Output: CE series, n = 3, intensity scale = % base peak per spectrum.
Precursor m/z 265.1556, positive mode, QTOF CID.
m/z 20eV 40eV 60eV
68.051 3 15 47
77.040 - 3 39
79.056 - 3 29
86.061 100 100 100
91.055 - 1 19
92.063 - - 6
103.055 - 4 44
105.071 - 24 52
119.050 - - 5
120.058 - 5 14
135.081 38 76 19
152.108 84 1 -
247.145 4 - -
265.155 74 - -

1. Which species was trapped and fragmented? [M+H]+
2. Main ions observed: 152.108 C9H14NO+; 135.081 C9H11O+; 120.058 C8H8O+; 105.071 C8H9+; 103.055 C8H7+; 91.055 C7H7+; 86.061 C4H8NO+; 79.056 C6H7+
3. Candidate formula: C14H20N2O3
4. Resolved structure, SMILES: COc1cccc(CCNC(=O)C2CC(O)CN2)c1
